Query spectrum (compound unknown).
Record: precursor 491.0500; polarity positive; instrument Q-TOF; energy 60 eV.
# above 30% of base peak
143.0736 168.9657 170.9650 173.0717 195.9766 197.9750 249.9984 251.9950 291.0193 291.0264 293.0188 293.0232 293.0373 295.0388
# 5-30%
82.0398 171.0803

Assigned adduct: [M+H]+. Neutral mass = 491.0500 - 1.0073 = 490.0427 Da.
The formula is C19H19BrN6O3S (+0.9 ppm, RDBE 13).
Which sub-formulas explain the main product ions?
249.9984 C10H9BrN3+, loss of C9H11N3O3S
173.0717 C10H9N2O+, loss of C9H11BrN4O2S
168.9657 C7H6Br+, loss of C12H14N6O3S
82.0398 C3H4N3+, loss of C16H16BrN3O3S
Here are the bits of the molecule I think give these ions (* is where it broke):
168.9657 *Cc1cccc(Br)c1
In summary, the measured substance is NS(=O)(=O)c1ccc(NC(=O)N2CCn3c(Cc4cccc(Br)c4)nnc3C2)cc1, of composition C19H19BrN6O3S.
